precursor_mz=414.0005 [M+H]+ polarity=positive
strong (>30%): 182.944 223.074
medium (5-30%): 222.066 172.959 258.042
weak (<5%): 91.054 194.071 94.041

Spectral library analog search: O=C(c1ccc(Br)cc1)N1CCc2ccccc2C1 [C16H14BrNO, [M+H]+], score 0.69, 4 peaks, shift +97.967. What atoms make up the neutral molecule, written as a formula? C19H13BrClN3O. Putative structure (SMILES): Cc1c(C#N)c(N)c(C(=O)c2ccc(Br)cc2)n1-c1ccc(Cl)cc1. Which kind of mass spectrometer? Orbitrap ID-X. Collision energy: 60% (normalized).
